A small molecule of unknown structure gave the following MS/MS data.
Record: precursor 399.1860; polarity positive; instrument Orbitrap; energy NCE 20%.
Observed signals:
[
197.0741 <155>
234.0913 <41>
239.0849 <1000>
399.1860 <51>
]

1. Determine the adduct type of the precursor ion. [M+H]+
2. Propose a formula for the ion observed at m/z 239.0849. C11H15N2O2S+
3. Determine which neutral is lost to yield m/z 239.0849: C10H12N2
4. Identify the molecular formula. C21H26N4O2S
5. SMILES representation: CC(=O)N(CC(C)C)c1nc(C)c(C(=O)NCCc2c[nH]c3ccccc23)s1
